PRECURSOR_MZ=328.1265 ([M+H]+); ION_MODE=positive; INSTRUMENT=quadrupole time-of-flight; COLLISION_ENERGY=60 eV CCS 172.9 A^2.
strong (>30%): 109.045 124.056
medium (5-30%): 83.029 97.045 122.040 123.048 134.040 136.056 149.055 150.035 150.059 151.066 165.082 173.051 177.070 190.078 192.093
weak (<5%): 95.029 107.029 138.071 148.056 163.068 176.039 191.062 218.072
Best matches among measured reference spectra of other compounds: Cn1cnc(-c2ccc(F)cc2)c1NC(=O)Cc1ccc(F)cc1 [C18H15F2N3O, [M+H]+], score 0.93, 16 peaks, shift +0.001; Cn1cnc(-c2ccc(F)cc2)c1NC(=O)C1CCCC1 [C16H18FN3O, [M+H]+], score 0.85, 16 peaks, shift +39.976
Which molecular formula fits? C18H15F2N3O
Formula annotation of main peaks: 124.056 C7H7FN+; 122.040 C7H5FN+; 109.045 C7H6F+
Can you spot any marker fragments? 109.045 = fluorobenzyl
Does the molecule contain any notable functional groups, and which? amide, benzene ring, imidazole, aryl fluoride
Output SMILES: Cn1cnc(-c2ccc(F)cc2)c1NC(=O)Cc1cccc(F)c1
